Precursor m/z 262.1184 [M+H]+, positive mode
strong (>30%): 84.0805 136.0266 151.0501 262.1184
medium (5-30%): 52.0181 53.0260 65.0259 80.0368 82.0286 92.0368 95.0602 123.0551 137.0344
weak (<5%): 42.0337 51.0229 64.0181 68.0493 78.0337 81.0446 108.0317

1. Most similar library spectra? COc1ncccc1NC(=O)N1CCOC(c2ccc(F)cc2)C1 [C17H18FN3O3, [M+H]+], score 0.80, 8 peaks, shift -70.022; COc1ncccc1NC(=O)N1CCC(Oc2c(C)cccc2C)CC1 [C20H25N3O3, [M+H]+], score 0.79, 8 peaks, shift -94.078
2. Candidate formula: C13H15N3O3
3. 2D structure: COc1ncccc1N1C(=O)N2CCCC2(C)C1=O
4. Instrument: Orbitrap ID-X, MSn scans merged into one pseudo-MS2
5. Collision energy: NCE 20/30/40/45/60 merged
